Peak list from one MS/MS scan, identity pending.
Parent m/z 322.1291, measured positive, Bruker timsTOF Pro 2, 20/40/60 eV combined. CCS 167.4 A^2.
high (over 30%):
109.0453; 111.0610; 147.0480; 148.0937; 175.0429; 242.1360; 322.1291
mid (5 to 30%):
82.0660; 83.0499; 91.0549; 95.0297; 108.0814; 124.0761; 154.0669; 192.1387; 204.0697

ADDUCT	[M+H]+
FORMULA	C14H21F2NO3S
SMILES	CC12CCN(C(=O)CC3(CS(C)(=O)=O)CC3)CC1C2(F)F
NAME	1-{7,7-difluoro-6-methyl-3-azabicyclo[4.1.0]heptan-3-yl}-2-[1-(methanesulfonylmethyl)cyclopropyl]ethan-1-one
